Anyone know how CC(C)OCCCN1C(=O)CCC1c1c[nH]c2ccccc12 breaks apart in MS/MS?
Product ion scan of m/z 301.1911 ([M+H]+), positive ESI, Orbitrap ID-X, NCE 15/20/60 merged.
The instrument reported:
301.191:25 259.144:5 241.133:100 184.133:7 184.075:12 156.080:61 142.086:11 130.065:19 129.069:26 126.091:22 98.060:5
